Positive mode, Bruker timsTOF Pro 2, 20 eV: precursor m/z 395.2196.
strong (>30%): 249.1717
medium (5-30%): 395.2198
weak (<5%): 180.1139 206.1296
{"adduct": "[M+H]+", "candidate_formulas": "C21H26N6O2 (+1.5 ppm), C20H36ClFO2S (+3.7 ppm), C16H26F4N6O (+4.8 ppm), C21H28F6 (+7.1 ppm); 66 CHNOPSFCl formulas within 10 ppm", "formula": "C21H26N6O2", "smiles": "CCOc1cc(C)nc(N2CCN(C(C)c3nc4ccccc4c(=O)[nH]3)CC2)n1"}
